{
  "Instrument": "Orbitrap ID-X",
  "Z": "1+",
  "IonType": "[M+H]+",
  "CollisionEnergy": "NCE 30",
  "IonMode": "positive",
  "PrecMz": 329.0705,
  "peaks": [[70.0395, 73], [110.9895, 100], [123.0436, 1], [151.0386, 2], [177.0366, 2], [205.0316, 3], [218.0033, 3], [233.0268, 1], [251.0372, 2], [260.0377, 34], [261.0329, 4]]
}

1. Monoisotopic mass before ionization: 328.0630
2. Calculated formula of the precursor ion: C15H13N4O3S+
3. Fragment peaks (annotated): 260.0377 C13H10NO3S+; 110.9895 C5H3OS+; 70.0395 C2H4N3+
4. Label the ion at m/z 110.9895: C5H3OS+
5. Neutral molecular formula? C15H12N4O3S
6. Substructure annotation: ester, methoxy, benzene ring, thiophene
7. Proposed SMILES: COc1cc(C=Nn2cnnc2)ccc1OC(=O)c1cccs1
